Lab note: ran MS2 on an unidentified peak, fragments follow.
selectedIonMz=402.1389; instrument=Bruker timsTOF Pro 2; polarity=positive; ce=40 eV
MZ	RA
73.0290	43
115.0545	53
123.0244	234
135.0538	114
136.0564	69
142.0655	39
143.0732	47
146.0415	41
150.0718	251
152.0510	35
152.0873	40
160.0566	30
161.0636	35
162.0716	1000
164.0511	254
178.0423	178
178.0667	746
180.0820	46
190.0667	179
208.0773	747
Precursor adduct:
[M+H]+
Calc. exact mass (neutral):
401.1306
PRECURSOR_FORMULA:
C21H22ClFN3O2+
Major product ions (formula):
208.0773 C11H11FNO2+, 190.0667 C11H9FNO+, 178.0667 C10H9FNO+, 178.0423 C10H9ClN+, 164.0511 C9H7FNO+, 162.0716 C10H9FN+, 150.0718 C9H9FN+, 123.0244 C7H4FO+
Any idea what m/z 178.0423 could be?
C10H9ClN+
Loss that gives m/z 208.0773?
C10H11ClN2
Provide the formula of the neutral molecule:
C21H21ClFN3O2
Total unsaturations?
12
Structural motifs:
amide; aniline nitrogen; benzene ring; indole; morpholine; aryl fluoride; aryl chloride
Structure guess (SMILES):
O=C(NCCc1c[nH]c2cc(Cl)ccc12)c1cc(F)ccc1N1CCOCC1
Q: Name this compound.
N-[2-(6-chloro-1H-indol-3-yl)ethyl]-5-fluoro-2-(morpholin-4-yl)benzamide
